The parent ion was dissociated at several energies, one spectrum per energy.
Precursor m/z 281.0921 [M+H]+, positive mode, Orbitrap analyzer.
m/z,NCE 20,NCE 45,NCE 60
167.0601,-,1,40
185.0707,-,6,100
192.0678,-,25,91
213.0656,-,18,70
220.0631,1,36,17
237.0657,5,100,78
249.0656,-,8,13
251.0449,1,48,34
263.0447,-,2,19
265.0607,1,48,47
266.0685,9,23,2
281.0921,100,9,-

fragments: 266.0685 C15H10N2O3+, 265.0607 C15H9N2O3+, 251.0449 C14H7N2O3+, 249.0656 C15H9N2O2+, 237.0657 C14H9N2O2+, 220.0631 C14H8N2O+, 192.0678 C13H8N2+
formula: C16H12N2O3
smiles: COc1c(OC)c2nccc3c4ccccc4n(c1=O)c23
name: 4,5-DIMETHOXYCANTHIN-6-ONE
